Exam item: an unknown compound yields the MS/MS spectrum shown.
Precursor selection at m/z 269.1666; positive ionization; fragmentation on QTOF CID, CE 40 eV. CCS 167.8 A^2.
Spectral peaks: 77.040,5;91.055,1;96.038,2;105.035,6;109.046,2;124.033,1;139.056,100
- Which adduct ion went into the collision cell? [M+H]+
- Based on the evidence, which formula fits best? C14H21FN2O2
- Suggested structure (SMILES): C(O)CN1CCN(Cc2ccc(OC)c(F)c2)CC1
- Proposed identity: 2-{4-[(3-fluoro-4-methoxyphenyl)methyl]piperazin-1-yl}ethan-1-ol
